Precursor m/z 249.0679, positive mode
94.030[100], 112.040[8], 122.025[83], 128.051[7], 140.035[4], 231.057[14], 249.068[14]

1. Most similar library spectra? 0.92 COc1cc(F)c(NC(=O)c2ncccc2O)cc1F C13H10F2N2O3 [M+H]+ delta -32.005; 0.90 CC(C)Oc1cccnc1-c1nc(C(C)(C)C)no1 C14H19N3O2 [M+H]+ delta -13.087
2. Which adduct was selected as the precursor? [M+H]+
3. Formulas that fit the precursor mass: C7H12F4N2OS (-0.1 ppm), C10H14FO4P (-3.0 ppm), C12H9FN2O3 (+3.6 ppm), C11H14ClFO3 (-3.7 ppm), C7H15F3N2S2 (-9.1 ppm); 29 CHNOPSFCl formulas within 10 ppm
4. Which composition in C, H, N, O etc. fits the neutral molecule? C12H9FN2O3
5. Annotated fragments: 231.057 C12H8FN2O2+, 128.051 C6H7FNO+
6. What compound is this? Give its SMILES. O=C(Nc1cccc(O)c1F)c1ncccc1O
7. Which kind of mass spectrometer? Bruker timsTOF Pro 2
8. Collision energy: 20/40/60 eV combined
9. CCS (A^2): 153.8
